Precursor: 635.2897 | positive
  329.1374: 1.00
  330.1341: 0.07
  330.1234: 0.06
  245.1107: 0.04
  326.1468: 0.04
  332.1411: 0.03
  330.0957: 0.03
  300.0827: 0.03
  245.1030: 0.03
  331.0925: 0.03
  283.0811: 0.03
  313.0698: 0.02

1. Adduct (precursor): [2M+Na]+
2. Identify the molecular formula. C15H19FN4O2
3. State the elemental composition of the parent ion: C30H38F2N8NaO4+
4. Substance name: 1-[1-(4-fluoro-3,5-dimethylphenyl)ethyl]-3-[(5-methyl-1,2,4-oxadiazol-3-yl)methyl]urea
5. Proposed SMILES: n1oc(C)nc1CNC(=O)NC(C)c1cc(C)c(F)c(C)c1
6. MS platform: Bruker timsTOF Pro 2
7. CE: 60 eV
8. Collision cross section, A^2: 243.3
